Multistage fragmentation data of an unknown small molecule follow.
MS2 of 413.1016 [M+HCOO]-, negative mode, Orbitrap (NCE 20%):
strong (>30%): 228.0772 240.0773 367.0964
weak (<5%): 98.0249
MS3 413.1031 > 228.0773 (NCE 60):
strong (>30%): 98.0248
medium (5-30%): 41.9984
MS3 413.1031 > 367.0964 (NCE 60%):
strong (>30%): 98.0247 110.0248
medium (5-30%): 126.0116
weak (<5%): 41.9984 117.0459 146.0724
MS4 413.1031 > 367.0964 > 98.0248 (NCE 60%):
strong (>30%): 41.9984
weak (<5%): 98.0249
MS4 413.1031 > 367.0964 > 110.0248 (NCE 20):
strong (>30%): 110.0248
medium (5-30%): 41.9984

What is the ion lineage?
C20H18ClN4O4- -(C8H8ClNO2)-> C12H10N3O2-
C20H18ClN4O4- -(CH2O2)-> C19H16ClN4O2- -(C15H12ClN3)-> C4H4NO2-
C20H18ClN4O4- -(CH2O2)-> C19H16ClN4O2- -(C14H12ClN3)-> C5H4NO2-
FORMULA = C19H17ClN4O2
SMILES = O=C(NCc1nc2ccccc2[nH]1)C1CC(=O)N(c2ccc(Cl)cc2)C1
